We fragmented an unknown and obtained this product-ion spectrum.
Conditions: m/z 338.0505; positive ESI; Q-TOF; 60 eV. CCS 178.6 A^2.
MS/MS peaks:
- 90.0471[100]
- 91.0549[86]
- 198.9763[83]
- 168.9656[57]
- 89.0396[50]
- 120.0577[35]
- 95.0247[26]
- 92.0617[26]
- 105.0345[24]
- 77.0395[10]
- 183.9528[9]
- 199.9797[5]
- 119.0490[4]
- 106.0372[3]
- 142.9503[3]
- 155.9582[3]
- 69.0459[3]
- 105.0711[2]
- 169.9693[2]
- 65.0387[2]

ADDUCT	[M+H]+
DIAGNOSTIC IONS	91.0549 = benzyl/tropylium; 77.0395 = phenyl
FORMULA	C14H16BrN3O2
SMILES	CCn1nccc1C(=O)NCc1cc(Br)cc(OC)c1
